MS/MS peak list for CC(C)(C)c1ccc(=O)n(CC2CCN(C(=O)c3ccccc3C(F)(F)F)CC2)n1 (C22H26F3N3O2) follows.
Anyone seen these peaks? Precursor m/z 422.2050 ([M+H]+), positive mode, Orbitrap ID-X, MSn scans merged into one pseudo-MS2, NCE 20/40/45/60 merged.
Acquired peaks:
tall: 145.0258, 173.0208, 422.2045, 233.1648
medium: 402.1983, 153.1021, 123.0351, 165.1022, 113.0396, 75.0228, 125.0196, 57.0698, 81.0697, 79.0541
short: 98.0962, 138.0786, 123.0551, 75.0039, 95.0290, 270.1097
